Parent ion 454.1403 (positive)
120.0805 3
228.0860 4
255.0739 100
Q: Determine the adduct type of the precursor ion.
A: [M+Na]+
Q: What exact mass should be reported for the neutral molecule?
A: 431.1515
Q: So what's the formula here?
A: C21H25N3O5S
Q: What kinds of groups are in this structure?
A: amide, aniline nitrogen, sulfonamide, benzene ring, morpholine
Q: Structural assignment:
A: CC(C(=O)Nc1ccccc1C(=O)N1CCOCC1)N(c1ccccc1)S(C)(=O)=O
Q: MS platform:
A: Orbitrap ID-X
Q: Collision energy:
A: 45% (normalized)
